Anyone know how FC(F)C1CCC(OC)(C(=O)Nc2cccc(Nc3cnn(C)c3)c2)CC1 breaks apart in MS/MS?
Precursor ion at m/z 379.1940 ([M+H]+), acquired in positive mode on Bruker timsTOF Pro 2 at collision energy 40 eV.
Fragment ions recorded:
# large [over 30%]
163.094 [C8H13F2O+]	172.088	319.172 [C17H21F2N4+]
# medium [5 to 30%]
111.061 [C7H8F+]	131.065 [C7H9F2+]	145.077	155.061	159.060	187.098	188.106 [C12H14NO+]	189.113 [C10H13N4+]	347.168 [C18H21F2N4O+]
